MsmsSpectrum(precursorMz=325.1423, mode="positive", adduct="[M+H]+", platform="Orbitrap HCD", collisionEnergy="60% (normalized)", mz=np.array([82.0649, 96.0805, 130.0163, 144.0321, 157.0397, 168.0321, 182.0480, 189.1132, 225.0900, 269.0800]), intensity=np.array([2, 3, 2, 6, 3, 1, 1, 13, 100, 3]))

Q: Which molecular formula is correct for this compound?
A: C15H21ClN4O2
Q: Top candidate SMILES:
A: CC(C)(C)OC(=O)N1C2CCC1CN(c1ccnc(Cl)n1)C2
